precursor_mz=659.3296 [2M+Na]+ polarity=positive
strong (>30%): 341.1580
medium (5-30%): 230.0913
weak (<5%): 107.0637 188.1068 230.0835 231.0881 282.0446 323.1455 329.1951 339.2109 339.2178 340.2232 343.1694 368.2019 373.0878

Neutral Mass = 318.1692
Formula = C16H22N4O3
Fragments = 341.1580 C16H22N4NaO3+, 230.0913 C12H12N3O2+
Rdbe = 8
Smiles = O=C(O)C1CCCCN1C(=O)C1CCN(c2cnccn2)CC1
Instrument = Bruker timsTOF Pro 2
Collision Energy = 20/40/60 eV combined
Ccs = 247.0
